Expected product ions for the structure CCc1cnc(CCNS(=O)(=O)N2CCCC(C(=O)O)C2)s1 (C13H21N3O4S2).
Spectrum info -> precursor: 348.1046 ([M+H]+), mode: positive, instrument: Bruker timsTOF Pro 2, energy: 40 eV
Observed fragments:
84.0811:7 99.0267:4 112.0222:3 112.0762:11 126.0378:24 127.0455:46 129.0410:3 130.0868:19 140.0533:16 155.0644:13 219.0261:100 221.0218:10
